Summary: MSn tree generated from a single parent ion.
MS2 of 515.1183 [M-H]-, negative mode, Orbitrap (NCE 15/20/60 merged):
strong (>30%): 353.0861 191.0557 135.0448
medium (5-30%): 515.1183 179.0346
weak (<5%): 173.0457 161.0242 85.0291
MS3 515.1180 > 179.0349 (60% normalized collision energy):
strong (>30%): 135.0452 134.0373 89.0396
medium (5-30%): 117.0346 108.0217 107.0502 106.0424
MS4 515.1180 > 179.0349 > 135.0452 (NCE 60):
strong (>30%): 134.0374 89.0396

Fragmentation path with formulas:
C25H23O12- -(C16H16O8)-> C9H7O4- -(CO2)-> C8H7O2-
formula	C25H24O12
name	Dicaffeoylquinic acid
smiles	O=C(C=Cc1ccc(O)c(O)c1)OC1CC(O)(C(=O)O)CC(OC(=O)C=Cc2ccc(O)c(O)c2)C1O
reported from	Ipomoea batatas, Solidago canadensis, Pyrus communis, Phagnalon rupestre, among others
